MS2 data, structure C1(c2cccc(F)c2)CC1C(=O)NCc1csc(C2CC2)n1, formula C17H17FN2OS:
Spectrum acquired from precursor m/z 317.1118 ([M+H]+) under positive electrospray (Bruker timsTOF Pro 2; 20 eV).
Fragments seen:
+++ above 30% of base peak | 138.038 [C7H8NS+] 155.064 317.113 [C17H18FN2OS+]
++ 5-30% | 163.056 [C10H8FO+]
+ below 5% | 135.061 [C9H8F+] 140.034 145.045 [C10H6F+] 172.006
CCS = 179.6
